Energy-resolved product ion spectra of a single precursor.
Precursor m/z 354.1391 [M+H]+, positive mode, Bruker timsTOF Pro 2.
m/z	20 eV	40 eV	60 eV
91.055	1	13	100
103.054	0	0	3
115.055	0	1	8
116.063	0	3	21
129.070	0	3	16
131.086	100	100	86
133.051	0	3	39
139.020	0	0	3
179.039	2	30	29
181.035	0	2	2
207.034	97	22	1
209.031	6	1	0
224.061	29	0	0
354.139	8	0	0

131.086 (C10H11+) rules the low-energy spectrum, and 91.055 (C7H7+) rules the high-energy one.
1. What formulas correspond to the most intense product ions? 224.061 C8H10N5OS+, 207.034 C8H7N4OS+, 179.039 C7H7N4S+, 133.051 C6H5N4+, 131.086 C10H11+, 129.070 C10H9+, 116.063 C9H8+, 91.055 C7H7+
2. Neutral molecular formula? C18H19N5OS
3. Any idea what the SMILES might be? Cn1ncc2c(SCC(=O)NC3CCCc4ccccc43)ncnc21
